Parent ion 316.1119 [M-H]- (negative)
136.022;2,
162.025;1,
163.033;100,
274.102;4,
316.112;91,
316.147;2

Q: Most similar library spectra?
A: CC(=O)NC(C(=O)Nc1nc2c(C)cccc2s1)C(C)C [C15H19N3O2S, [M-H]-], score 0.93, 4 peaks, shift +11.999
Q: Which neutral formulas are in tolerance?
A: C16H19N3O2S (-2.0 ppm), C9H22ClFN5O2P (+2.6 ppm), C14H13F2N7 (-2.8 ppm), C8H18ClF2N7O2 (+4.2 ppm); 24 CHNOPSFCl formulas within 5 ppm
Q: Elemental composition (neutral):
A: C16H19N3O2S
Q: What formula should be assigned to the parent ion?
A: C16H18N3O2S-
Q: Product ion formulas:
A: 274.102 C14H16N3OS-, 163.033 C8H7N2S-
Q: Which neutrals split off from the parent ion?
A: C2H2O (ketene) to 274.102
Q: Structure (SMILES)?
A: CC(=O)N1CCC(C(=O)Nc2nc3c(C)cccc3s2)CC1
Q: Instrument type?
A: Orbitrap ID-X
Q: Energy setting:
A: stepped or merged NCE 20/45/60
